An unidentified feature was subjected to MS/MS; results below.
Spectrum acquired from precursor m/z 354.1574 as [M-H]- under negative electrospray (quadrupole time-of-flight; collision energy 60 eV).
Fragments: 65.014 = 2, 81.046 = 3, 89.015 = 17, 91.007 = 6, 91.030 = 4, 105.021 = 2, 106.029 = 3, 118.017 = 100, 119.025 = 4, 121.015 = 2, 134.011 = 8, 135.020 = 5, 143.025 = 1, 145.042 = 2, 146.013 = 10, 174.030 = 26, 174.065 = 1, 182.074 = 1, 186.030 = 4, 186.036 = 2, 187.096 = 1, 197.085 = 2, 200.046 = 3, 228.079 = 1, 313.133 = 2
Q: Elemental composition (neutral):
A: C18H21N5O3
Q: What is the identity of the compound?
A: 3-methyl-N-{[(2R,3S)-2-(1-methyl-1H-pyrazol-5-yl)oxan-3-yl]methyl}-[1,2]oxazolo[5,4-b]pyridine-5-carboxamide
Q: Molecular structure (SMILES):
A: Cc1noc2ncc(C(=O)NCC3CCCOC3c3ccnn3C)cc12
